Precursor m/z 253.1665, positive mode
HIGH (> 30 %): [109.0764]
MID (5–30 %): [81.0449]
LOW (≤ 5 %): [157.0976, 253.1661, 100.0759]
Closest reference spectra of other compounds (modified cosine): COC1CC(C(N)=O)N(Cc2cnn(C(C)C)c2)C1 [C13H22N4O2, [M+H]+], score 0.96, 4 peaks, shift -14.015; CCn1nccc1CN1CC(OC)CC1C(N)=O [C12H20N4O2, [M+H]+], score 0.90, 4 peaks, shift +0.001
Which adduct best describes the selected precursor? [M+H]+
Based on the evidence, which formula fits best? C12H20N4O2
What's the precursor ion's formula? C12H21N4O2+
Product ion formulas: 109.0764 C6H9N2+; 81.0449 C4H5N2+
Predicted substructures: amide; methoxy; tertiary amine; pyrrolidine; pyrazole
Structure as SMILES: CCn1cc(CN2CC(OC)CC2C(N)=O)cn1
Known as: (2S,4S)-1-[(1-ethyl-1H-pyrazol-4-yl)methyl]-4-methoxypyrrolidine-2-carboxamide
Instrument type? Bruker timsTOF Pro 2
CE: 20 eV
Collision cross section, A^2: 158.0
